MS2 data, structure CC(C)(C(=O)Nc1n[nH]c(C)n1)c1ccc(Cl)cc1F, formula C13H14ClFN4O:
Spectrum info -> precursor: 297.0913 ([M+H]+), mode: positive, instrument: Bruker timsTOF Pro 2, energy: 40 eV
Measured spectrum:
mz,intensity
99.0671,901
143.0064,999
171.0378,410
